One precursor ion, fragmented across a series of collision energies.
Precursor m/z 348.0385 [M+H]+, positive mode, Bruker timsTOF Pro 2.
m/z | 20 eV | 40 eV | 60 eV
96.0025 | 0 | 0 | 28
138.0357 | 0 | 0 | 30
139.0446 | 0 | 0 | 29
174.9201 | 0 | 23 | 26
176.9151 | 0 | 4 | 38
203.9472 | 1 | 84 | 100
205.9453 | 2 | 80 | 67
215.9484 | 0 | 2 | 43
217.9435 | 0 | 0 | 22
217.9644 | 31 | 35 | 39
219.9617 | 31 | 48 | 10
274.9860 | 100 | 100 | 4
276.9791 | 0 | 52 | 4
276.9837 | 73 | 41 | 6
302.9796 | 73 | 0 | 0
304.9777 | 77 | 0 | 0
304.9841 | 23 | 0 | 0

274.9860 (C9H12BrN2OS+) is most intense at low collision energy but is overtaken by 203.9472 (C6H7BrNS+) at high collision energy.
Which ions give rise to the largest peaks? 302.9796 C10H12BrN2O2S+; 274.9860 C9H12BrN2OS+; 217.9644 C7H9BrNS+; 215.9484 C7H7BrNS+; 203.9472 C6H7BrNS+; 174.9201 C5H4BrS+; 139.0446 C7H9NS+; 138.0357 C7H8NS+
MolecularFormula: C12H18BrN3O2S
Can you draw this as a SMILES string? C(=O)(C(c1cc(Br)cs1)N(C)C)N(C)CC(=O)NC
